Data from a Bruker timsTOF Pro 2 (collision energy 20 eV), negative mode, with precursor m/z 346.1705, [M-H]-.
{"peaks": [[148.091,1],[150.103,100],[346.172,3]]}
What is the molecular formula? C17H25N5OS
What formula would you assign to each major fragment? 150.103 C8H12N3-
Structure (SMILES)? Cc1nc(CC(C)C)c(NC(=O)N2CCC(c3c[nH]cn3)CC2)s1
Molecule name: 4-(1H-imidazol-4-yl)-N-[2-methyl-4-(2-methylpropyl)-1,3-thiazol-5-yl]piperidine-1-carboxamide
